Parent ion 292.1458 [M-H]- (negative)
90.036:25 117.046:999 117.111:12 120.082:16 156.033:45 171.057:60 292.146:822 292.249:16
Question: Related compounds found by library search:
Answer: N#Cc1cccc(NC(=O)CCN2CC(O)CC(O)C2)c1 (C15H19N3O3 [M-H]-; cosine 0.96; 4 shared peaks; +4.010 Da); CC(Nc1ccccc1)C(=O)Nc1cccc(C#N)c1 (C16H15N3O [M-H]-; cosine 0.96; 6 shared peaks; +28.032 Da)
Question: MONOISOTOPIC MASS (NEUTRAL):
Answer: 293.1528
Question: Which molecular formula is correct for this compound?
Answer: C18H19N3O
Question: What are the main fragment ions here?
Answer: 171.057 C10H7N2O-; 156.033 C9H4N2O-; 117.046 C7H5N2-
Question: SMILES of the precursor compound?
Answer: Cc1cccc(NC(C)C(=O)Nc2cccc(C#N)c2)c1C
Question: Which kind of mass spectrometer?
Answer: Bruker timsTOF Pro 2
Question: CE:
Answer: 20/40/60 eV combined
Question: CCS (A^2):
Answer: 177.8
